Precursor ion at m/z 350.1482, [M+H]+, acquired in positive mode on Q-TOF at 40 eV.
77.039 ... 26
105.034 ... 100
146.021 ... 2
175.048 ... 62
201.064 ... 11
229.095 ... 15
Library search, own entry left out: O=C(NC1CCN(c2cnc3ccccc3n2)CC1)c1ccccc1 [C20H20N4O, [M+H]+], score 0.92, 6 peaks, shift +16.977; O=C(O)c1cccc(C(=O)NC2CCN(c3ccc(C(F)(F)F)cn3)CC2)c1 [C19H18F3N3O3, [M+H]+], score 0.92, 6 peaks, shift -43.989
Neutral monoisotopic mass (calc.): 349.1402
Candidate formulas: C18H18F3N3O (+2.1 ppm), C11H26F2N3O3PS (+2.5 ppm), C20H19N3O3 (-4.9 ppm), C11H24FNO10 (+7.2 ppm), C13H25ClN5O2P (-7.2 ppm); 61 CHNOPSFCl formulas within 10 ppm
State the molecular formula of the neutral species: C18H18F3N3O
Diagnostic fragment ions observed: 105.034 = benzoyl, 77.039 = phenyl
Q: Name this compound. N-{1-[5-(trifluoromethyl)pyridin-2-yl]piperidin-4-yl}benzamide
Molecular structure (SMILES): O=C(NC1CCN(c2ccc(C(F)(F)F)cn2)CC1)c1ccccc1
